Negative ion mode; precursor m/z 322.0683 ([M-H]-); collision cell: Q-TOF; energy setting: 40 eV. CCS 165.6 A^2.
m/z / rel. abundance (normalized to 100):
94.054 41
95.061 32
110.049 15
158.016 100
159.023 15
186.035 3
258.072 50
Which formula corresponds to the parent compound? C11H15F2N3O4S. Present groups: carboxylic acid, sulfonamide, piperidine, pyrazole. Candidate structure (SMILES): Cc1n[nH]c(C)c1S(=O)(=O)N1CCC(C(=O)O)C(F)(F)C1.
